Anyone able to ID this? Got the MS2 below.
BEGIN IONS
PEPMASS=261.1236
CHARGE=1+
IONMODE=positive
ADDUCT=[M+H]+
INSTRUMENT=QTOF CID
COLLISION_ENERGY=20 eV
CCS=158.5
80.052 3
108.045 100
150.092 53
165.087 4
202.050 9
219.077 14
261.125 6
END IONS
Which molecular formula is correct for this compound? C14H16N2O3. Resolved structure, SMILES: CC(C)Oc1ncccc1CNC(=O)c1ccoc1. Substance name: N-{[2-(propan-2-yloxy)pyridin-3-yl]methyl}furan-3-carboxamide.
